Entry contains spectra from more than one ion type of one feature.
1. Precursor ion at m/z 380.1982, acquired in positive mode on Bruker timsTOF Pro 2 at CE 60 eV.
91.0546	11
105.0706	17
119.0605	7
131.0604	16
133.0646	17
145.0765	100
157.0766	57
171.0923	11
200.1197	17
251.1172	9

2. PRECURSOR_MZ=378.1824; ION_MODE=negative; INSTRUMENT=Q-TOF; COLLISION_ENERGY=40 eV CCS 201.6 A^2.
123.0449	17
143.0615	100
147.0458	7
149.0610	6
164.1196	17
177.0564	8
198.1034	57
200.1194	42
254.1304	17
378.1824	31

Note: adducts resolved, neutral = 379.1909 from 380.1982 as [M+H]+, 379.1897 from 378.1824 as [M-H]-.
{"formula": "C22H25N3O3", "fragments": "from the [M+H]+ precursor, 200.1197 C12H14N3+; 157.0766 C10H9N2+; 145.0765 C9H9N2+; 133.0646 C9H9O+; 105.0706 C8H9+", "smiles": "n1cccc2c(C3CCN(C(=O)C(C)Oc4cccc(CO)c4)CC3)c[nH]c12"}
